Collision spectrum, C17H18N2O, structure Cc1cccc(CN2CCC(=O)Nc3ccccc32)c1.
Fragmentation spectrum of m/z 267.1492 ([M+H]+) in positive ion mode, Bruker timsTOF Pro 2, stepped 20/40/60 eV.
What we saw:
low [<5%]: 161.071 [C9H9N2O+]; 225.139 [C15H17N2+]. mid [5-30%]: 77.039 [C6H5+]; 79.055 [C6H7+]; 103.054 [C8H7+]; 119.061 [C7H7N2+]. high [>30%]: 105.070 [C8H9+].
